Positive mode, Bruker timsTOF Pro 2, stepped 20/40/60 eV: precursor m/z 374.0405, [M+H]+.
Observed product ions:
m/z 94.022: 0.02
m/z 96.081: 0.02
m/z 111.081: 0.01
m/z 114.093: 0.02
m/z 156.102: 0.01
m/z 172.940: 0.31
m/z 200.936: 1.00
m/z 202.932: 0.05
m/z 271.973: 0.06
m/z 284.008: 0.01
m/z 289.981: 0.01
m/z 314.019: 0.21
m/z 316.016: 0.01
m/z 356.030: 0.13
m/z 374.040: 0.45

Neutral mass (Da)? 373.0325. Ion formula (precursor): C15H18BrFNO4+. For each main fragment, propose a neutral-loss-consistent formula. 314.019 C13H14BrFNO2+; 200.936 C7H3BrFO+; 172.940 C6H3BrF+. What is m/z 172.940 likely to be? C6H3BrF+. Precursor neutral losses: C2H4O2 (acetic acid) to 314.019. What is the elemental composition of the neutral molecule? C15H17BrFNO4. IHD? 7. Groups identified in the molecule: carboxylic acid; amide; benzene ring; aryl fluoride; aryl bromide. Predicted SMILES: O=C(O)CCN(CC1CCCO1)C(=O)c1cc(F)ccc1Br. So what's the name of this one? 3-[1-(2-bromo-5-fluorophenyl)-N-[(oxolan-2-yl)methyl]formamido]propanoic acid.
